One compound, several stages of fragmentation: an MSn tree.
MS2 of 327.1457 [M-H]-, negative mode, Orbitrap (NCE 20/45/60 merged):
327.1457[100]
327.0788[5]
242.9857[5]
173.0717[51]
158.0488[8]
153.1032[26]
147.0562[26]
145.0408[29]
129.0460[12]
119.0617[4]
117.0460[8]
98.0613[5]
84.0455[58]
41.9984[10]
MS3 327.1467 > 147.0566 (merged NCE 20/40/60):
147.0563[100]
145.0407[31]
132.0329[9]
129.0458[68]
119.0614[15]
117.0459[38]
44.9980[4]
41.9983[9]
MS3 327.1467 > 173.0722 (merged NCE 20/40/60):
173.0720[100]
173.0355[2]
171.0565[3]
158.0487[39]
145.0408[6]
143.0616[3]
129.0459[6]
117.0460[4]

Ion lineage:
C17H19N4O3- -(C9H12N2O2)-> C8H7N2O-
C17H19N4O3- -(C7H10N2O2)-> C10H9N2O-
{"formula": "C17H20N4O3", "smiles": "O=C1CC(C(=O)N2CCN(C(=O)C3CC3)CC2)c2cccnc2N1"}
